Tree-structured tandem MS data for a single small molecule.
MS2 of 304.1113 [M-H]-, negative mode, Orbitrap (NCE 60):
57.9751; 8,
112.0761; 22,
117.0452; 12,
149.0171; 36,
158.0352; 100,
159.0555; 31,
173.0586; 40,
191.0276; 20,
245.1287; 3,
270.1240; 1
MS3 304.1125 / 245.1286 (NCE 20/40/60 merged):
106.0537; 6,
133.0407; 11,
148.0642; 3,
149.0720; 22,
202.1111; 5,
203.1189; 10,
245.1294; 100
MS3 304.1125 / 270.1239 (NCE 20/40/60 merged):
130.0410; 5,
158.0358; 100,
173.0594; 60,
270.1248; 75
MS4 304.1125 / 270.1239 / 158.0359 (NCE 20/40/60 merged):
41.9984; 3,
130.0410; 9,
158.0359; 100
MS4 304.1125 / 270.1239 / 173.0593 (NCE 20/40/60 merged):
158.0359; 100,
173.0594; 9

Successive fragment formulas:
C15H18N3O2S-, minus CHNS gives C14H17N2O2-
C15H18N3O2S-, minus H2S gives C15H16N3O2-
{"formula": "C15H19N3O2S", "smiles": "CC(=O)Nc1ccc(NC(=S)NC(=O)C2CCCC2)cc1"}
